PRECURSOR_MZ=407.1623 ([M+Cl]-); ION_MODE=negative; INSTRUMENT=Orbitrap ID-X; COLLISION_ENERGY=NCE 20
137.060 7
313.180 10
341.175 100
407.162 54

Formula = C22H28O5
Class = Hydroxysteroids
Smiles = CC1CC2C3CCC4=CC(=O)C=CC4(C)C3C(=O)CC2(C)C1(O)C(=O)CO
Name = meprednisone
